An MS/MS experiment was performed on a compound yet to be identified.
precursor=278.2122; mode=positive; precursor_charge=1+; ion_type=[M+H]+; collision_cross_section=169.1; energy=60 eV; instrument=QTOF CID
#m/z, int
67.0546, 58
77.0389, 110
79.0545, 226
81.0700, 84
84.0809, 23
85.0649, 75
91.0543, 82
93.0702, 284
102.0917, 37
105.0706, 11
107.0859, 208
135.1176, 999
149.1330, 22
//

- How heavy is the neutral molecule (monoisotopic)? 277.2042
- Determine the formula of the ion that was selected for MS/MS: C17H28NO2+
- Determine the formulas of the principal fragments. 135.1176 C10H15+; 93.0702 C7H9+; 79.0545 C6H7+
- Determine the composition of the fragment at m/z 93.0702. C7H9+
- The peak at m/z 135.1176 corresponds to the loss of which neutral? C7H13NO2
- What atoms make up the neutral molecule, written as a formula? C17H27NO2
- Index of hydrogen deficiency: 5
- Which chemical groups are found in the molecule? amide
- Structure, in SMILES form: O=C(CC12CC3CC(CC(C3)C1)C2)NCC1CCCO1
